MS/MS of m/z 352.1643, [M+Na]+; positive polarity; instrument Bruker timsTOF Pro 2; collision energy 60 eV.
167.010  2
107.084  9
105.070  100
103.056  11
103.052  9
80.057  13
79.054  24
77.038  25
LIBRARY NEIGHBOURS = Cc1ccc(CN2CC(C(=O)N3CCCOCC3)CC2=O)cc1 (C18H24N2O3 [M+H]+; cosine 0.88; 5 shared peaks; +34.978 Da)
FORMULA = C18H23N3O3
GROUPS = amide, methoxy, benzene ring, pyrrolidine
SMILES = CCC(=O)N1CCC(c2nc(Cc3cc(C)ccc3OC)no2)C1
